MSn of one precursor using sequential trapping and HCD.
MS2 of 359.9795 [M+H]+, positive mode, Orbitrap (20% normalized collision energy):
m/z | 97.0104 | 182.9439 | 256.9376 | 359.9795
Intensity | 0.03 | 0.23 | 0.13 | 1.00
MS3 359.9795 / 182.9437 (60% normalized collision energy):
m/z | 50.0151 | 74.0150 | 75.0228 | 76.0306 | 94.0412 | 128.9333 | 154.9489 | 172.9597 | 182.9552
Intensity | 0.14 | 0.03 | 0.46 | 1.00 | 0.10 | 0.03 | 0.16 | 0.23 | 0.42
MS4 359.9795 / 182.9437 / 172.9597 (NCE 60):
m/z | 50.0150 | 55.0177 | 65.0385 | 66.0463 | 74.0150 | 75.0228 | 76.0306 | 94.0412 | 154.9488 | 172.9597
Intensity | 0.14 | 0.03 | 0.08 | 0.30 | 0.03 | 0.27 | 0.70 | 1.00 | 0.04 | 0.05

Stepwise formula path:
C15H11BrN3OS+, minus C8H7N3S gives C7H4BrO+
formula: C15H10BrN3OS
smiles: c1(NC(=O)c2cccc(Br)c2)nc(-c2ccccc2)ns1
